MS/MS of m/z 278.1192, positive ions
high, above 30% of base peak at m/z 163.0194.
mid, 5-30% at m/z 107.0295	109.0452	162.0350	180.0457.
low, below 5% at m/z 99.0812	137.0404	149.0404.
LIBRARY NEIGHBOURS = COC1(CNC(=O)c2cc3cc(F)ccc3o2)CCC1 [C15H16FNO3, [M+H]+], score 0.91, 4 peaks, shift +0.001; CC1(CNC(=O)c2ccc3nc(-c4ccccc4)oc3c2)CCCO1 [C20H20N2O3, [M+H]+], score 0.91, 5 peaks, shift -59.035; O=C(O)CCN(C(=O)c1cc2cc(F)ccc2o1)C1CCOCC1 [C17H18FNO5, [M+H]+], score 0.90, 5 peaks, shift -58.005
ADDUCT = [M+H]+
FORMULA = C15H16FNO3
FRAGMENTS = 180.0457 C9H7FNO2+, 163.0194 C9H4FO2+, 162.0350 C9H5FNO+, 109.0452 C7H6F+, 107.0295 C7H4F+
DIAGNOSTIC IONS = 109.0452 = fluorobenzyl
NAME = N-(1-cyclopropyl-2-methoxyethyl)-5-fluoro-1-benzofuran-2-carboxamide
SMILES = c1c(C(=O)NC(COC)C2CC2)oc2ccc(F)cc12
INSTRUMENT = Bruker timsTOF Pro 2
COLLISION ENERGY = 40 eV
CCS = 161.4
